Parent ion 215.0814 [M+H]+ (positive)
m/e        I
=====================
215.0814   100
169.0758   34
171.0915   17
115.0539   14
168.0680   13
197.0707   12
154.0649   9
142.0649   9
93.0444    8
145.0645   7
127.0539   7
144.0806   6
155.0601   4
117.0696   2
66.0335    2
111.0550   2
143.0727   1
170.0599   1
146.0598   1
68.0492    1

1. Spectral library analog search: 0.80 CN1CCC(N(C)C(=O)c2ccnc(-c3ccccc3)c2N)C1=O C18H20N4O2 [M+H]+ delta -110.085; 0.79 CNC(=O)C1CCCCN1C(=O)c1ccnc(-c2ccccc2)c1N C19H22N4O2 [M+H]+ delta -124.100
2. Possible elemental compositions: C12H10N2O2 (-0.5 ppm), C9H14ClF3 (+2.4 ppm), C7H13F3N2S (-4.8 ppm); 4 CHNOPSFCl formulas within 5 ppm
3. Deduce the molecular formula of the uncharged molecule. C12H10N2O2
4. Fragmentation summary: 197.0707 C12H9N2O+, 171.0915 C11H11N2+, 169.0758 C11H9N2+, 168.0680 C11H8N2+, 154.0649 C11H8N+
5. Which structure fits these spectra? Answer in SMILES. Nc1c(C(=O)O)ccnc1-c1ccccc1
6. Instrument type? Orbitrap ID-X
7. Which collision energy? merged NCE 20/45/60
